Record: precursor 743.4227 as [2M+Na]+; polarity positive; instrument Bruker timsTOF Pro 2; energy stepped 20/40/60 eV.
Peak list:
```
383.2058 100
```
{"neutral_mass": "360.2161", "formula": "C19H28N4O3", "fragments": "383.2058 C19H28N4NaO3+", "rdbe": "8"}
